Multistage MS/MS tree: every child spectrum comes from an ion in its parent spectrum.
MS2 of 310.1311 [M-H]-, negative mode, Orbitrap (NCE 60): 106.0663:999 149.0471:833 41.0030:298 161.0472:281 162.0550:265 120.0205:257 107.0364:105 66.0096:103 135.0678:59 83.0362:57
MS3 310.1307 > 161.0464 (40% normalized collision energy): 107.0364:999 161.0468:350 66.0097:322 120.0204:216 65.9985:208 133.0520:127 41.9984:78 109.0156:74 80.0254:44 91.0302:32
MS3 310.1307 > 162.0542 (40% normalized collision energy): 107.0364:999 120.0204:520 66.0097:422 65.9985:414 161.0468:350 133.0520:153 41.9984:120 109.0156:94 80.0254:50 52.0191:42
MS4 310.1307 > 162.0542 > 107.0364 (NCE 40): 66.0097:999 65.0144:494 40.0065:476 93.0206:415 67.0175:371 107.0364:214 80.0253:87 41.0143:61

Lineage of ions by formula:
C16H16N5O2- -(C9H11NO)-> C7H5N4O-
C16H16N5O2- -(C9H10NO)-> C7H6N4O- -(C3H3O)-> C4H3N4-
Which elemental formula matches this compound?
C16H17N5O2
Structure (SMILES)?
Cc1ccc(NC(=O)CCc2c(C)nc3nc[nH]n3c2=O)cc1
